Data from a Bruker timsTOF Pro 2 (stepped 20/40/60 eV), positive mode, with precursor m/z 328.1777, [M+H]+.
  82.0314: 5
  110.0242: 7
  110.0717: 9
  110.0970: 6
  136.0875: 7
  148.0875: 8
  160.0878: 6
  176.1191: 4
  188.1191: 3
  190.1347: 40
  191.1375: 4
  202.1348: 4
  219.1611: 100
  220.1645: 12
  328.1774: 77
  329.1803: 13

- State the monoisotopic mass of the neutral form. 327.1695
- Formula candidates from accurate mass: C17H21N5O2 (+2.7 ppm), C13H29NO6S (-3.5 ppm), C11H23F2N5O4 (-4.2 ppm), C14H25ClF3N3 (+4.6 ppm), C9H25N7O4S (+4.7 ppm); 30 CHNOPSFCl formulas within 10 ppm
- Anyone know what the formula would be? C17H21N5O2
- For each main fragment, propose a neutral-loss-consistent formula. 219.1611 C12H19N4+; 190.1347 C11H16N3+; 110.0717 C5H8N3+
- Inferred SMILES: O=C(Cc1ccon1)N1CC(c2nc(C3CC3)n[nH]2)C(C2CC2)C1
